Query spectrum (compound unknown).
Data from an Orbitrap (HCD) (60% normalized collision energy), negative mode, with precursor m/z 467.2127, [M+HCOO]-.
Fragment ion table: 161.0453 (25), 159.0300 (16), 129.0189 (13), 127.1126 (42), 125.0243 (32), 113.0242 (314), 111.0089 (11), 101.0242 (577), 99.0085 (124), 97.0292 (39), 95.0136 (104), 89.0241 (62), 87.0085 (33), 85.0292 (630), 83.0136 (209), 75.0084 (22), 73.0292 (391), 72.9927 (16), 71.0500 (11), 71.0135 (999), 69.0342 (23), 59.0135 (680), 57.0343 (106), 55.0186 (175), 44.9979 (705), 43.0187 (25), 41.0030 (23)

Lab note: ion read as [M+HCOO]-, so M = 467.2127 - 44.9982 = 422.2145 Da.
5 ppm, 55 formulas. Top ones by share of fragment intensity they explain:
C18H29F3N4O4 +1.0 ppm, 100%
C13H27FN10O5 -1.2 ppm, 100%
C16H26N10O4 +1.5 ppm, 100%
C19H34O10 -1.7 ppm, 100%
Rather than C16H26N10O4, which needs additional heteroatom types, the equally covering C19H34O10 is selected (-1.7 ppm, RDBE 3).
The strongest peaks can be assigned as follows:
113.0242 C5H5O3-, loss of C15H30O9; hexuronic-acid or hexose ring fragment
101.0242 C4H5O3-, loss of C16H30O9
85.0292 C4H5O2-, loss of C16H30O10
73.0292 C3H5O2-, loss of C17H30O10
71.0135 C3H3O2-, loss of C17H32O10
59.0135 C2H3O2-, loss of C18H32O10; acetate or sugar cross-ring ion
44.9979 CHO2-, loss of C19H34O10
Origin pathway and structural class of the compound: Fatty acids / Fatty acyl glycosides / Fatty acyl glycosides of mono- and disaccharides
Hit: 1-Octen-3-yl primeveroside, C19H34O10, C=CC(CCCCC)OC1OC(COC2OCC(O)C(O)C2O)C(O)C(O)C1O
